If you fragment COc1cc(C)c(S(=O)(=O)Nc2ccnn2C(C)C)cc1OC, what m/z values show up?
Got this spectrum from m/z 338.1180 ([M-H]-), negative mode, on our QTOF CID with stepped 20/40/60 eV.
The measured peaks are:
**+++ (over 30%)** 338.118 [C15H20N3O4S-]
**++ (5 to 30%)** 151.040, 244.110, 323.094 [C14H17N3O4S-], 308.072 [C13H14N3O4S-], 199.007 [C8H7O4S-], 135.045 [C8H7O2-]
**+ (up to 5%)** 109.029, 136.017, 160.041, 120.022, 322.087 [C14H16N3O4S-], 108.022, 174.068, 216.115, 136.053, 175.064, 202.063, 294.091 [C13H16N3O3S-], 259.132
Collision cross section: 178.8
